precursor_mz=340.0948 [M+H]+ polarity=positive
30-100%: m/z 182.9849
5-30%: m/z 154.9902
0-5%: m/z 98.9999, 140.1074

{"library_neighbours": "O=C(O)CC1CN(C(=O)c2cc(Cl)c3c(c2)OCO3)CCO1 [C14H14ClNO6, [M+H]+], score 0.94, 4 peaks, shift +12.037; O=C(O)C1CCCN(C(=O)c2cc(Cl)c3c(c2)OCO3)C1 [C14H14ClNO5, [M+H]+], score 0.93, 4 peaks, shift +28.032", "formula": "C16H18ClNO5", "precursor_ion": "C16H19ClNO5+", "smiles": "O=C(O)CCC1CCCCN1C(=O)c1cc(Cl)c2c(c1)OCO2", "instrument": "Bruker timsTOF Pro 2", "collision_energy": "40 eV", "ccs": "246.0"}
